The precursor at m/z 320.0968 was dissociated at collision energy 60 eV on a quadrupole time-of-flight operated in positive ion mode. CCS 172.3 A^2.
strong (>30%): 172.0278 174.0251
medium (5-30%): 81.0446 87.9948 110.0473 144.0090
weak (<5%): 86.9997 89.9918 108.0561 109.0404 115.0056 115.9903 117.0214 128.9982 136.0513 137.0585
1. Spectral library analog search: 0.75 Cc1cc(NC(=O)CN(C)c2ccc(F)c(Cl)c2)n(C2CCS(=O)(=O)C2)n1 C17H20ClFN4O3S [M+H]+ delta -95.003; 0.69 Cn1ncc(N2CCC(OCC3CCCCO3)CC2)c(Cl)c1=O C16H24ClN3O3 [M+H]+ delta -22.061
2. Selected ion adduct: [M+H]+
3. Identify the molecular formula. C16H15ClFN3O
4. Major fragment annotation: 172.0278 C6H7ClN3O+; 144.0090 C5H5ClN2O+; 137.0585 C6H7N3O+; 136.0513 C6H6N3O+; 117.0214 C4H6ClN2+; 109.0404 C5H5N2O+; 108.0561 C5H6N3+; 81.0446 C4H5N2+
5. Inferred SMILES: Cn1ncc(N2CC=C(c3ccc(F)cc3)CC2)c(Cl)c1=O
